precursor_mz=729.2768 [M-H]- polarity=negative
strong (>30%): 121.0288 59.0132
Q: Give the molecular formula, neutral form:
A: C37H46O15
Q: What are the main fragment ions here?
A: 59.0132 C2H3O2-
Q: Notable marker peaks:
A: 59.0132 = acetate or sugar cross-ring ion
Q: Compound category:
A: Carboxylic acids and derivatives
Q: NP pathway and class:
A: Terpenoids / Diterpenoids
Q: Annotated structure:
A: C=C1C(OC(C)=O)C(OC(=O)c2ccccc2)C(OC(C)=O)C(C)(C)C2OC(O)(C(C)C2=O)C2(OC(C)=O)CC(C)C(OC(C)=O)C2C1OC(C)=O
Q: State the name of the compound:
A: Kansuinin A
Q: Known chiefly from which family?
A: Euphorbiaceae
Q: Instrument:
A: Orbitrap ID-X
Q: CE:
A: NCE 15/20/60 merged
